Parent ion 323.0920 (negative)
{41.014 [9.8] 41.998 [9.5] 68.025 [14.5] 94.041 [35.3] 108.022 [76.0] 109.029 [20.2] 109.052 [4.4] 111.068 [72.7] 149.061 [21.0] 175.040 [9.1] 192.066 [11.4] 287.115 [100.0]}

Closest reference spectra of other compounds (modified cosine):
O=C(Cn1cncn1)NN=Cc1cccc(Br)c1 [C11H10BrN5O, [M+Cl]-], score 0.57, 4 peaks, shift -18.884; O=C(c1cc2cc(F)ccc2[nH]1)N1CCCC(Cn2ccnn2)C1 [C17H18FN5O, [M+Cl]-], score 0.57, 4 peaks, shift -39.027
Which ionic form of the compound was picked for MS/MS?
[M+Cl]-
Which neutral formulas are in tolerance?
C14H16N4O3 (+1.2 ppm), C10H21FO8 (+1.9 ppm), C9H19F3N4OS (-2.0 ppm); 15 CHNOPSFCl formulas within 5 ppm
Formula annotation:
C14H16N4O3
Which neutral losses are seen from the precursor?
ClH (hydrogen chloride) to 287.115
Are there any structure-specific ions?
41.998 = cyanate
Molecular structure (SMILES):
O=C(NC(C)c1ncn[nH]1)C1Oc2ccccc2OC1C
Which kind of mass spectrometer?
Orbitrap ID-X, MSn scans merged into one pseudo-MS2
Energy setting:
merged NCE 15/20/40/60
